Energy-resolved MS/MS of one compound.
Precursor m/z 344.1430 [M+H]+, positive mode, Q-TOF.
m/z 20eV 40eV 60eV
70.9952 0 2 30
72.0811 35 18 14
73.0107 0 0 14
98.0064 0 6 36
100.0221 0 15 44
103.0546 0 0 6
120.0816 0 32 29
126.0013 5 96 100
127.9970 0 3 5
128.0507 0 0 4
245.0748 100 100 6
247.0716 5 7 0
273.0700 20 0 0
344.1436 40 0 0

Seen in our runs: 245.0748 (C13H13N2OS+) tops the low-energy scan, 126.0013 (C5H4NOS+) tops the high-energy scan.
1. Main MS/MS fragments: 273.0700 C14H13N2O2S+; 245.0748 C13H13N2OS+; 126.0013 C5H4NOS+; 120.0816 C8H10N+; 100.0221 C4H6NS+; 98.0064 C4H4NS+; 72.0811 C4H10N+
2. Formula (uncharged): C18H21N3O2S
3. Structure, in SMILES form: Cc1ncsc1C(=O)NC(Cc1ccccc1)C(=O)N1CCCC1
